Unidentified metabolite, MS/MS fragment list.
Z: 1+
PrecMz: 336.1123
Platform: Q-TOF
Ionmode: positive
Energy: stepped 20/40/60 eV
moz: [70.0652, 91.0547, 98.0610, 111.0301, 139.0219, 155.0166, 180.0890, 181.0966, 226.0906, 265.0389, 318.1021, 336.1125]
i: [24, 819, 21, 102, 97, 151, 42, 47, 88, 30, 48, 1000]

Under [M+H]+, neutral M equals 336.1123 - 1.0073 = 335.1050 Da.
70 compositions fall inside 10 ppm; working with C14H17N5O3S (-0.6 ppm; RDBE 9).
Working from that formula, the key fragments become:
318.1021 C14H16N5O2S+, loss of water (H2O)
265.0389 C10H9N4O3S+, loss of pyrrolidine (C4H9N)
180.0890 C7H10N5O+, loss of C7H8O2S
155.0166 C7H7O2S+, loss of C7H11N5O
139.0219 C7H7OS+, loss of C7H11N5O2
111.0301 C3H3N4O+, loss of C11H15NO2S
91.0547 C7H7+, loss of C7H11N5O3S
Here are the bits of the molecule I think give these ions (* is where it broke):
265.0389 *C(=O)c1nn[nH]c1NS(=O)(=O)c1cccc(C)c1
180.0890 *Nc1[nH]nnc1C(=O)N1CCCC1
155.0166 *S(=O)(=O)c1cccc(C)c1
111.0301 *Nc1[nH]nnc1C(*)=O
Matched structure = 3-methyl-N-[4-(pyrrolidine-1-carbonyl)-1H-1,2,3-triazol-5-yl]benzene-1-sulfonamide, C14H17N5O3S, Cc1cccc(S(=O)(=O)Nc2[nH]nnc2C(=O)N2CCCC2)c1
